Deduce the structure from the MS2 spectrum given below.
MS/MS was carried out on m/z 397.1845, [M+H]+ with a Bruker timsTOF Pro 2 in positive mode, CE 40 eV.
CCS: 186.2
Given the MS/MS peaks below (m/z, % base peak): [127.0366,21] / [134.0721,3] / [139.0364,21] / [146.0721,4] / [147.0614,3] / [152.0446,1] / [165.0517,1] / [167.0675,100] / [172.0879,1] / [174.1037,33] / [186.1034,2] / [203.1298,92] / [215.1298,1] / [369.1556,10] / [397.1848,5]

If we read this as [M+H]+, the neutral should be 397.1845 - 1.0073 = 396.1772 Da.
Mass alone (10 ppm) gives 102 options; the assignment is C22H22F2N4O, error +2.7 ppm, RDBE 13.
Identify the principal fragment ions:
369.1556 C20H19F2N4O+, loss of ethylene (C2H4)
167.0675 C10H9F2+, loss of C12H14N4O
139.0364 C8H5F2+, loss of C14H18N4O
127.0366 C7H5F2+, loss of C15H18N4O
Structural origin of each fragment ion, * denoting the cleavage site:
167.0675 *C1(c2ccc(F)cc2F)CCC1
The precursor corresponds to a C22H22F2N4O species with structure O=C(N1CCCC(c2nnc3ccccn23)C1)C1(c2ccc(F)cc2F)CCC1.
